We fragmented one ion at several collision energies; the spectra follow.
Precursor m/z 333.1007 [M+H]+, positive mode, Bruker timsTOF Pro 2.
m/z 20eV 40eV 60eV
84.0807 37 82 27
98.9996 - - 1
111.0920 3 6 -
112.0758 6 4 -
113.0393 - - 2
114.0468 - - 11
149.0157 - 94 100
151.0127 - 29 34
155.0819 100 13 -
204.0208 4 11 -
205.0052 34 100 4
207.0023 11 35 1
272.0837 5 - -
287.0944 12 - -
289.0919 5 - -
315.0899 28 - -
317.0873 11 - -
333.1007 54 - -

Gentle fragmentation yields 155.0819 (C7H11N2O2+) as the main ion, while stronger fragmentation makes 149.0157 (C9H6Cl+) the main ion.
1. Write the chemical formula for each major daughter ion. 315.0899 C17H16ClN2O2+; 287.0944 C16H16ClN2O+; 205.0052 C11H6ClO2+; 204.0208 C11H7ClNO+; 155.0819 C7H11N2O2+; 149.0157 C9H6Cl+; 114.0468 C9H6+; 84.0807 C5H10N+
2. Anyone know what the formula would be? C17H17ClN2O3
3. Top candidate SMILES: O=C(NC1CCCCNC1=O)c1ccc(-c2ccccc2Cl)o1
